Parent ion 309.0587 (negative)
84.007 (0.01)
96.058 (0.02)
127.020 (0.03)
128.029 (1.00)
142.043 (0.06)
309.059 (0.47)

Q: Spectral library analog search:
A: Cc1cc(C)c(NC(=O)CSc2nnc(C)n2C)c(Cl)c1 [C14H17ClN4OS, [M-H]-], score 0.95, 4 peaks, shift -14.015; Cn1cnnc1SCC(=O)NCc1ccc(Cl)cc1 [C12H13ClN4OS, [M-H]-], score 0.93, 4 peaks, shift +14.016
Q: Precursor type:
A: [M-H]-
Q: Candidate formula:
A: C13H15ClN4OS
Q: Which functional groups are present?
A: amide; thioether; benzene ring; aryl chloride
Q: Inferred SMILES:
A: Cc1ccc(NC(=O)CSc2nnc(C)n2C)c(Cl)c1
Q: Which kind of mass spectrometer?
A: Bruker timsTOF Pro 2
Q: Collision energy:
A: 20 eV
Q: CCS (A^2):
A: 170.3
